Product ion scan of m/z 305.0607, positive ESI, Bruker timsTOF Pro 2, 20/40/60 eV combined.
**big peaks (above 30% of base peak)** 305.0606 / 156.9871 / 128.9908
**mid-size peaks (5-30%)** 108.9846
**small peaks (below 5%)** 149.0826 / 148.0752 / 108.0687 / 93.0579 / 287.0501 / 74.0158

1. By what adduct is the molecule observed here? [M+H]+
2. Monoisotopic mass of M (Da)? 304.0527
3. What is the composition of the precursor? C14H11ClFN4O+
4. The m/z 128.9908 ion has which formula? C6H3ClF+
5. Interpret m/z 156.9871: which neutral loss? C7H8N4
6. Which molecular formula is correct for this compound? C14H10ClFN4O
7. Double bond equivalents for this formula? 11
8. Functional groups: amide; benzene ring; pyridine; aryl fluoride; aryl chloride
9. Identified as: 2-chloro-5-fluoro-N-{7-methyl-[1,2,4]triazolo[4,3-a]pyridin-3-yl}benzamide
10. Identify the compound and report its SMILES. Cc1ccn2c(NC(=O)c3cc(F)ccc3Cl)nnc2c1
